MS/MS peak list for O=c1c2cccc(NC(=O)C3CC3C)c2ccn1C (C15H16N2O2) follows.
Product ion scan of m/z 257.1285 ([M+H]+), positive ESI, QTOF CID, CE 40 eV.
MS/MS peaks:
79.055 <3> 83.050 <37>(C5H7O+) 106.066 <17> 118.065 <4>(C8H8N+) 130.066 <4>(C9H8N+) 132.068 <4>(C8H8N2+) 134.061 <33> 147.069 <4> 159.069 <7>(C10H9NO+) 160.064 <26>(C9H8N2O+) 173.071 <9>(C10H9N2O+) 174.080 <17>(C10H10N2O+) 175.087 <100>(C10H11N2O+) 176.072 <5> 201.067 <14>(C11H9N2O2+) 227.083 <3>(C13H11N2O2+)
